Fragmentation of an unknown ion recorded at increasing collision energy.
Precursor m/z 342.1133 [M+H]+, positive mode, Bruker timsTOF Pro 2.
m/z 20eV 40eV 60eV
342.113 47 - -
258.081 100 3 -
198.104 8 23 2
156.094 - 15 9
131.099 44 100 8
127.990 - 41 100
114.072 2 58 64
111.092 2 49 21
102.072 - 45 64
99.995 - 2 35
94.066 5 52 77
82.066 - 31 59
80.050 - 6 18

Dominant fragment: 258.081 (C11H14ClFN3O+) at low energy, 127.990 (C5H3ClNO+) at high energy.
Exercise: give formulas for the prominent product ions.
258.081 C11H14ClFN3O+, 156.094 C7H11FN3+, 131.099 C6H12FN2+, 127.990 C5H3ClNO+, 114.072 C6H9FN+, 111.092 C6H11N2+, 102.072 C5H9FN+, 99.995 C4H3ClN+
Elemental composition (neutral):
C14H17ClFN5O2
Please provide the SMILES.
Cc1nc(CN2CC(F)CC2CNC(=O)c2cc(Cl)c[nH]2)no1
